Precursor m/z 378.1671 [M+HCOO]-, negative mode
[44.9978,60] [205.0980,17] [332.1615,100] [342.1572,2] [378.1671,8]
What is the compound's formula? C17H23N3O4. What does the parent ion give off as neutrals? CH2O2 (formic acid from the adduct) to 332.1615. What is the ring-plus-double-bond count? 8. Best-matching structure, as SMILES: COC(=O)N1CCc2ccc(NC(=O)NC3CCOCC3)cc2C1. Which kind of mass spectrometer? Orbitrap ID-X. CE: 15% (normalized).
